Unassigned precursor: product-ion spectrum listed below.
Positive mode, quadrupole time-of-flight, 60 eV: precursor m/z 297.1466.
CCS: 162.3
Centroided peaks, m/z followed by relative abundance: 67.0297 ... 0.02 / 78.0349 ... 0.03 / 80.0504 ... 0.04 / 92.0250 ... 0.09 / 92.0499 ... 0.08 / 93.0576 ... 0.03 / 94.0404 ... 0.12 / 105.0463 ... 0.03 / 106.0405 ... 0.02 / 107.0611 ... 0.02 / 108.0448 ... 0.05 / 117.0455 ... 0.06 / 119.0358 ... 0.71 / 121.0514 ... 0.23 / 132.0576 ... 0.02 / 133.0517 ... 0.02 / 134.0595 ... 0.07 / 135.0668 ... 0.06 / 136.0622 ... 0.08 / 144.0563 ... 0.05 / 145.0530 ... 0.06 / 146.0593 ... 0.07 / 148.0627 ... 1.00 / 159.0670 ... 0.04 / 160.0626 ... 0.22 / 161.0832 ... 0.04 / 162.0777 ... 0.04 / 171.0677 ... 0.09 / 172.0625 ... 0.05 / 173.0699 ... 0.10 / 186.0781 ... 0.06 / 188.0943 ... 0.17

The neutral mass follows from [M+H]+ as 297.1466 - 1.0073 = 296.1393 Da.
Formula: C15H16N6O, +2.6 ppm, RDBE 11 (one of 32 candidates at 10 ppm).
Taking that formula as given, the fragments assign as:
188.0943 C9H10N5+, loss of C6H7NO
171.0677 C9H7N4+, loss of C6H10N2O
160.0626 C7H6N5+, loss of C8H11NO
148.0627 C6H6N5+, loss of C9H11NO
136.0622 C5H6N5+, loss of C10H11NO; protonated adenine
121.0514 C5H5N4+, loss of C10H12N2O
119.0358 C5H3N4+, loss of C10H14N2O
Fragment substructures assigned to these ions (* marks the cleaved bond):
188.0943 *C1CCN(c2ncnc3nc[nH]c23)C1
136.0622 *N(*)c1ncnc2nc[nH]c12
121.0514 *c1ncnc2nc[nH]c12
119.0358 *c1ncnc2nc[nH]c12
Conclusion: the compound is c1cc(COC2CCN(c3ncnc4nc[nH]c34)C2)ccn1, formula C15H16N6O.
